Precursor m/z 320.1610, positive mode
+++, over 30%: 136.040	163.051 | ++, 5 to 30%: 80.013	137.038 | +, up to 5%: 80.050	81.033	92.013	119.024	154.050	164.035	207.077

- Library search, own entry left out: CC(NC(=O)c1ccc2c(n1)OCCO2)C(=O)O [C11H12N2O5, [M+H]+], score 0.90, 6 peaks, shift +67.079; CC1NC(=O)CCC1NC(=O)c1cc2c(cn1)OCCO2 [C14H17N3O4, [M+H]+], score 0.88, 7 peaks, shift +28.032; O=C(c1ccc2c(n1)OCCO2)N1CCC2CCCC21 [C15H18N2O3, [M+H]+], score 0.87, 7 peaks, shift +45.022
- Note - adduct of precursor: [M+H]+
- Formulas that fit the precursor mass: C16H21N3O4 (+1.6 ppm), C14H23F2N3OS (+2.3 ppm), C14H26NO5P (-3.6 ppm); 30 CHNOPSFCl formulas within 10 ppm
- Which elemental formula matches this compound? C16H21N3O4
- Annotated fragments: 207.077 C10H11N2O3+, 164.035 C8H6NO3+, 163.051 C8H7N2O2+, 136.040 C7H6NO2+, 119.024 C6H3N2O+, 80.013 C4H2NO+
- RDB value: 8
- SMILES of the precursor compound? O1CCOc2nc(C(=O)N3CCNC(=O)C3CC(C)C)ccc21
- Substance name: 4-{2H,3H-[1,4]dioxino[2,3-b]pyridine-6-carbonyl}-3-(2-methylpropyl)piperazin-2-one
- Which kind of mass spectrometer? Bruker timsTOF Pro 2
- Energy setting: 60 eV
- Collision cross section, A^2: 175.6
